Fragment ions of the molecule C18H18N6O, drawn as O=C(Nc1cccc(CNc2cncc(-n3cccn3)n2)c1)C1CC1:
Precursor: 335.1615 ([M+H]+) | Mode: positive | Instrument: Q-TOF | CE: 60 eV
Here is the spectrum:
106.066 999 <C7H8N+>
146.061 295 <C9H8NO+>
131.073 271 <C9H9N+>
132.045 268 <C8H6NO+>
130.066 255 <C9H8N+>
77.039 204 <C6H5+>
91.055 184 <C7H7+>
117.058 157 <C8H7N+>
79.055 130 <C6H7+>
104.050 101 <C7H6N+>
118.066 97 <C8H8N+>
128.063 89
Collision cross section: 176.1
